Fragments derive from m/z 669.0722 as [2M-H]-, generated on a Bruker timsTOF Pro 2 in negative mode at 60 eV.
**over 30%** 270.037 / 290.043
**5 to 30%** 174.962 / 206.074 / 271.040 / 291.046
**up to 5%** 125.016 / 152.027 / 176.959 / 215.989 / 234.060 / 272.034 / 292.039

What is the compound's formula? C13H15ClFNO4S
Which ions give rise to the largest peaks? 174.962 C6H4ClO2S-
Which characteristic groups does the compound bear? carboxylic acid; sulfonamide; benzene ring; piperidine; aryl fluoride; aryl chloride
What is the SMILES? CC1C(C(=O)O)CCCN1S(=O)(=O)c1ccc(Cl)cc1F
